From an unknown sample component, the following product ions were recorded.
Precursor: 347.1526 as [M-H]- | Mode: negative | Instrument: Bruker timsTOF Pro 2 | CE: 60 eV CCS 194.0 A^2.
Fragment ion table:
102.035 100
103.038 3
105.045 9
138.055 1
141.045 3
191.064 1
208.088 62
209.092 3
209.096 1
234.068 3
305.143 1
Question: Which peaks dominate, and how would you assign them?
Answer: 208.088 C13H10N3-; 105.045 C6H5N2-; 102.035 C7H4N-
Question: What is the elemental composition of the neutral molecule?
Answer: C20H20N4O2
Question: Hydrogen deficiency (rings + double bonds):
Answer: 13
Question: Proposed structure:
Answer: c1cccc2c1cnn2-c1ccc(NC(=O)C2CCCN2C(C)=O)cc1
